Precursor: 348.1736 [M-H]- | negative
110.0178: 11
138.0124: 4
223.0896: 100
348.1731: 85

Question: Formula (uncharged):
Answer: C18H24FN3O3
Question: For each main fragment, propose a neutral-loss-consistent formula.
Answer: 223.0896 C11H12FN2O2-
Question: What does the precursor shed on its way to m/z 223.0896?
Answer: C7H11NO
Question: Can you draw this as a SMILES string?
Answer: O=C(NC1CCCCC1)N1CCN(C(=O)c2ccc(O)cc2F)CC1
Question: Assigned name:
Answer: N-cyclohexyl-4-(2-fluoro-4-hydroxybenzoyl)piperazine-1-carboxamide
Question: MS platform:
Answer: Bruker timsTOF Pro 2
Question: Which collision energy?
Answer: 20/40/60 eV combined
Question: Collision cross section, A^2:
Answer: 197.9
